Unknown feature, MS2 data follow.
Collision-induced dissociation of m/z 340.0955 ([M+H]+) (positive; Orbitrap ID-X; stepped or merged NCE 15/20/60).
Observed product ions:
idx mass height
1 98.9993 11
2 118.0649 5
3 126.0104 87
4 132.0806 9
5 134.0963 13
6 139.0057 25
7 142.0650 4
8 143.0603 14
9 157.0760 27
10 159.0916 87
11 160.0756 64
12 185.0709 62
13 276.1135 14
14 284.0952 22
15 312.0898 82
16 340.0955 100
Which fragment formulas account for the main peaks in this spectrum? 160.0756 C10H10NO+; 142.0650 C10H8N+; 134.0963 C9H12N+; 132.0806 C9H10N+; 118.0649 C8H8N+
Which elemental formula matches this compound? C17H14ClN5O
What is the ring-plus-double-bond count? 13
Key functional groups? amide; benzene ring; aryl chloride
SMILES: CC1Cc2ccccc2N1C(=O)c1nnn(-c2ccc(Cl)cc2)n1
